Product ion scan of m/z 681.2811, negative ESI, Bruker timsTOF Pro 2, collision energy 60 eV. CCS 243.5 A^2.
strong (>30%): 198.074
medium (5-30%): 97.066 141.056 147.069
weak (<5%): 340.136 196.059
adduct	[2M-H]-
formula	C17H21F2NO4
smiles	CC(C)(CC(=O)O)CC(=O)N1CCCc2cc(OC(F)F)ccc21
